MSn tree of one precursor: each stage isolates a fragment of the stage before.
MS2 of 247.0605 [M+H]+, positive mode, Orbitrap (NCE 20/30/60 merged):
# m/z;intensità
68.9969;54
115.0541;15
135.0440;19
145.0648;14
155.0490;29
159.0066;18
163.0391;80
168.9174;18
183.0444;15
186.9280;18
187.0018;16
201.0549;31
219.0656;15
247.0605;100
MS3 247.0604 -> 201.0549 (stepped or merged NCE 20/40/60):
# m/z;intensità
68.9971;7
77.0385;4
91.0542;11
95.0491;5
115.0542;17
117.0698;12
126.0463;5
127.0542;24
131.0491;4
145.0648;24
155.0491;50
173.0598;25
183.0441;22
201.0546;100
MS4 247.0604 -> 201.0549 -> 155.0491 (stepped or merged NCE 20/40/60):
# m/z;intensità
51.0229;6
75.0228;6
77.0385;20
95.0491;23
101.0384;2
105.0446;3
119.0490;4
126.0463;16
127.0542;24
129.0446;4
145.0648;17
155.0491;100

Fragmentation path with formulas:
C13H11O5+ -(CH2O2)-> C12H9O3+ -(CH2O2)-> C11H7O+
What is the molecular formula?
C13H10O5
Pathway, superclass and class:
Shikimates and Phenylpropanoids / Styrylpyrones / Kavalactones and derivatives
What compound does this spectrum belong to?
hispidin
Compound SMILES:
O=c1cc(O)cc(C=Cc2ccc(O)c(O)c2)o1
Where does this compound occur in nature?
Inonotus hispidus, Phellinus linteus, Phaeolus schweinitzii, Inonotus baumii and 2 more
